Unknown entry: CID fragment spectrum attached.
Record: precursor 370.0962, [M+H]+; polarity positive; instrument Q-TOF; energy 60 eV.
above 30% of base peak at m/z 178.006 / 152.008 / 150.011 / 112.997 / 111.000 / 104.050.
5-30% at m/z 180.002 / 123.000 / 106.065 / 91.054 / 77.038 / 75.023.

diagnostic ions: 77.038 = phenyl
formula: C19H16ClN3O3
rdbe: 13
smiles: CNC(=O)c1cccc(NC(=O)c2cc(-c3cccc(Cl)c3)no2)c1C
